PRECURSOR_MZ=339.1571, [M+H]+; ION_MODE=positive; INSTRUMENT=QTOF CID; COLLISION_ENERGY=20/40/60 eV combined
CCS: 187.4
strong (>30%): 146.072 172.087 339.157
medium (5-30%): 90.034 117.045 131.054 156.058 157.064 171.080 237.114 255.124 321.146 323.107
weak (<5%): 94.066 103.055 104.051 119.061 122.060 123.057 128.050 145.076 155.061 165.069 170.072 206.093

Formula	C17H18N6O2
Smiles	Cc1noc(C2CC(=O)N(C3CN(c4ccc(C#N)c(C)n4)C3)C2)n1
